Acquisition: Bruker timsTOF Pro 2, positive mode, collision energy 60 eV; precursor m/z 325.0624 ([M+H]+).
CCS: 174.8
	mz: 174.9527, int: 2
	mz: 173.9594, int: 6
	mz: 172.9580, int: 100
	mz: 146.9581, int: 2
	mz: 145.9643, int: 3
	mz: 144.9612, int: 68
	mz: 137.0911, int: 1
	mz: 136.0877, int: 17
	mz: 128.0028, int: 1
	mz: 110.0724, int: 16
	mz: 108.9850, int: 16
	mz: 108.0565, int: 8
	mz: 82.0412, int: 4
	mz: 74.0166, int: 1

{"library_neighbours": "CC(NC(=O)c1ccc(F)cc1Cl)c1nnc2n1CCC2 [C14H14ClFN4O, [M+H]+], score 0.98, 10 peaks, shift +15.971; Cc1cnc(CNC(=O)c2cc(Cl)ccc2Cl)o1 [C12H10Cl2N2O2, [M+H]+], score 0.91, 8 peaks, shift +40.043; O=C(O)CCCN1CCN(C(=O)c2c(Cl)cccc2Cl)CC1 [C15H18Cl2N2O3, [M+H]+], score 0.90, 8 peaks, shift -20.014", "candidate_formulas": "C8H11F2N6O4P (+1.2 ppm), C14H14Cl2N4O (+2.0 ppm), C13H14ClN4O2P (+2.6 ppm), C10H20ClF2O3PS (+7.4 ppm), C8H16F3N2O4PS (+9.5 ppm); 98 CHNOPSFCl formulas within 10 ppm", "formula": "C14H14Cl2N4O", "smiles": "CC(NC(=O)c1ccc(Cl)cc1Cl)c1nnc2n1CCC2"}
